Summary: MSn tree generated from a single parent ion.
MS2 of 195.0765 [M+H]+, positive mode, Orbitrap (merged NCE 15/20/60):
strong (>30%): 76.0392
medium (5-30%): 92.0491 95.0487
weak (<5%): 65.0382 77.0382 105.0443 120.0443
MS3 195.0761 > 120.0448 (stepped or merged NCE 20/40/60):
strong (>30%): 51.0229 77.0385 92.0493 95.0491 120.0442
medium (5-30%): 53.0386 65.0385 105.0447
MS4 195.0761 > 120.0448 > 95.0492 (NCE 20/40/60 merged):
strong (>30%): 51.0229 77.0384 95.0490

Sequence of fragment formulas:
C9H11N2O3+ -(C2H5NO2)-> C7H6NO+
Question: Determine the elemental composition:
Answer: C9H10N2O3
Question: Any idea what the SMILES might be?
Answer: O=C(O)CNC(=O)Nc1ccccc1
Question: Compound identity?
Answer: [(anilinocarbonyl)amino]acetic acid
